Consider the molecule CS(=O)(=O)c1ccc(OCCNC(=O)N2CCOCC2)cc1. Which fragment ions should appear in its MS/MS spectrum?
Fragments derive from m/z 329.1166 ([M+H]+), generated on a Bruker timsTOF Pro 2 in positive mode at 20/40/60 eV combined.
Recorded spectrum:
Peak m/z  Rel. Int. assignment
70.0289   0.321     C3H4NO+
70.0653   0.075     C4H8N+
88.0758   1.000     C4H10NO+
94.0417   0.029     C6H6O+
114.0555  0.925     C5H8NO2+
157.0977  0.199     C7H13N2O2+
329.1174  0.187     C14H21N2O5S+
